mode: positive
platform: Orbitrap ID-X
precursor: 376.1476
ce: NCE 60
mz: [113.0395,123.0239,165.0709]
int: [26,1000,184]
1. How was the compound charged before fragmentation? [M+H]+
2. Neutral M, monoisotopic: 375.1401
3. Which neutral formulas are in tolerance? C21H23ClFNO2 (+0.5 ppm), C14H31ClNO4PS (+0.9 ppm), C12H22N7O5P (-4.5 ppm), C13H22ClN7O4 (-4.9 ppm); 51 CHNOPSFCl formulas within 5 ppm
4. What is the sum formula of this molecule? C21H23ClFNO2
5. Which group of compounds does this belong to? Organic oxygen compounds > Organooxygen compounds > Carbonyl compounds
6. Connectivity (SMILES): c1cc(C2(O)CCN(CCCC(=O)c3ccc(F)cc3)CC2)ccc1Cl
7. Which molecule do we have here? haloperidol
